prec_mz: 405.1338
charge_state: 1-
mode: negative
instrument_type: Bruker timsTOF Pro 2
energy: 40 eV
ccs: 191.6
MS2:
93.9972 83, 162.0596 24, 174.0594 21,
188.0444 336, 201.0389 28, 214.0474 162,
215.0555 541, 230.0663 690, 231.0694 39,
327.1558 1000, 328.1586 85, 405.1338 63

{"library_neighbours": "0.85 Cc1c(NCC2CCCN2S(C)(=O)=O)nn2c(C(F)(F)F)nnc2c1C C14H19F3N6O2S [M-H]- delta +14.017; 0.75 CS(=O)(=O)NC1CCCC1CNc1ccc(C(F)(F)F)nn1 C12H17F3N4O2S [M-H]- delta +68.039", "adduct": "[M-H]-", "neutral_mass": "406.1399", "candidate_formulas": "C15H21F3N6O2S (+2.9 ppm), C22H21F3O4 (+4.6 ppm), C13H22N6O9 (-9.2 ppm); 172 CHNOPSFCl formulas within 10 ppm", "formula": "C15H21F3N6O2S", "precursor_ion": "C15H20F3N6O2S-", "rdbe": "7", "smiles": "n1c(NCC2CCN(S(C)(=O)=O)CC2)c(C)c(C)c2nnc(C(F)(F)F)n12"}
